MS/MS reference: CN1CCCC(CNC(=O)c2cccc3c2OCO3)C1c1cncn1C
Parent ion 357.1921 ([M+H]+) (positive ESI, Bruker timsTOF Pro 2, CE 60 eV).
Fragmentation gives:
M/Z  relative abundance
77.040  4
83.062  14
94.066  14
108.082  7
109.079  3
110.097  100
120.081  3
121.029  6
121.077  3
133.076  3
135.092  8
146.084  2
147.092  2
149.024  67
149.108  5
161.108  3
Collision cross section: 187.8
